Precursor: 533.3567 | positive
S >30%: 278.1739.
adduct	[2M+Na]+
formula	C14H25NO3
instrument	Bruker timsTOF Pro 2
collision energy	20 eV
ccs	235.4
